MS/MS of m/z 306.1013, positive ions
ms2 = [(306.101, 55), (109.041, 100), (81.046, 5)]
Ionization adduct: [M+H]+
Uncharged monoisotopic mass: 305.0931
Candidate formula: C15H16ClN3O2
Precursor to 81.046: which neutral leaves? C11H12ClNO2
Can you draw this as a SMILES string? Cn1cnc(C(=O)N2CCC(Oc3ccccc3Cl)C2)c1
Name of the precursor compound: 4-[3-(2-chlorophenoxy)pyrrolidine-1-carbonyl]-1-methyl-1H-imidazole
Instrument: Bruker timsTOF Pro 2
Energy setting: stepped 20/40/60 eV
Collision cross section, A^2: 166.4
